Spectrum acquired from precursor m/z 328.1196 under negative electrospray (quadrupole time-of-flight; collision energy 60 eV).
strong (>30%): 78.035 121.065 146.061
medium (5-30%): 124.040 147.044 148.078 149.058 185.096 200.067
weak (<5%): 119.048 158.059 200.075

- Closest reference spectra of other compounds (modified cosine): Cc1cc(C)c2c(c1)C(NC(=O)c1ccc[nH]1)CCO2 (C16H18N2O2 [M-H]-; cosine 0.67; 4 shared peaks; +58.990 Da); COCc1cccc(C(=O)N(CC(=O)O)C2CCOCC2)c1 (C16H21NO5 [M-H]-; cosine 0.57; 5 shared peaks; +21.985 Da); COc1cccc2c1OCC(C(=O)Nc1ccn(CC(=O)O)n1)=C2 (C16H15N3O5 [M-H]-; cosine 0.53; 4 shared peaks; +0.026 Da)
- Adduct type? [M-H]-
- Formula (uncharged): C18H19NO5
- What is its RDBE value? 10
- Compound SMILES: Cc1cc(C(=O)NC2CCOc3c2ccc(C)c3C)oc1C(=O)O
